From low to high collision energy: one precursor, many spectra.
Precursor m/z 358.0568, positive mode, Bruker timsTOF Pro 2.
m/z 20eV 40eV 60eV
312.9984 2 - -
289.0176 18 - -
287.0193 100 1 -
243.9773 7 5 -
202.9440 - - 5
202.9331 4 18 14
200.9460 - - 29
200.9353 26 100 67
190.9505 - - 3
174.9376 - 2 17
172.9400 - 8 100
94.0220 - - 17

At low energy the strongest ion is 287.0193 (C11H13BrFN2O+), but at high energy 172.9400 (C6H3BrF+) outgrows it.
Adduct	[M+H]+
Fragments	287.0193 C11H13BrFN2O+; 200.9353 C7H3BrFO+; 172.9400 C6H3BrF+; 94.0220 C6H3F+
Formula	C14H17BrFN3O2
Name	4-(4-bromo-3-fluorobenzoyl)-N-ethylpiperazine-1-carboxamide
Smiles	N1(C(=O)c2ccc(Br)c(F)c2)CCN(C(=O)NCC)CC1
